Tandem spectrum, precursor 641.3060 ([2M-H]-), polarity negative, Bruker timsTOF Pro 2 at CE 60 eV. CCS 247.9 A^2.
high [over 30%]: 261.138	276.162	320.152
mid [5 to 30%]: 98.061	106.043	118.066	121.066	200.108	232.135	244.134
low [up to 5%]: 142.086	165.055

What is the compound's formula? C17H23NO5
What's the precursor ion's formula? C34H45N2O10-
Structural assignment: N(CCc1ccc(C(=O)O)cc1OC)C(=O)C1CC(C)OC1C
